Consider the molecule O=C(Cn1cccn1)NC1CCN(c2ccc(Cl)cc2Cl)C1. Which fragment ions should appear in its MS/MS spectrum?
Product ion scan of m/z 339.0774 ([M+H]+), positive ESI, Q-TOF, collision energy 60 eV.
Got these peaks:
#1 81.0446 48 [C4H5N2+]
#2 108.9840 14 [C6H2Cl+]
#3 111.0001 23 [C6H4Cl+]
#4 135.9951 14 [C7H3ClN+]
#5 144.9609 65 [C6H3Cl2+]
#6 151.0184 23
#7 164.0266 25 [C9H7ClN+]
#8 171.9718 100 [C7H4Cl2N+]
#9 173.9871 45 [C7H6Cl2N+]
#10 178.0416 16 [C10H9ClN+]
#11 214.0129 17
Ion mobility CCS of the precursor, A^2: 176.3
